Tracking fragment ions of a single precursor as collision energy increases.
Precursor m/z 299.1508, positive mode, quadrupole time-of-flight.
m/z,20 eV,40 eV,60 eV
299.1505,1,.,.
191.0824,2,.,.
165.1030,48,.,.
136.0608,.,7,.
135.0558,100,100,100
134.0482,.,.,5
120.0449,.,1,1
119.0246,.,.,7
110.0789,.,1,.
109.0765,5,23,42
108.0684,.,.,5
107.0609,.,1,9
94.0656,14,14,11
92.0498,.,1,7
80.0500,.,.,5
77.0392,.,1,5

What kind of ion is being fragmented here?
[M+H]+
Predicted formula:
C16H18N4O2
Annotated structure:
Cc1cnccc1NC(=O)NCCC(=O)Nc1ccccc1
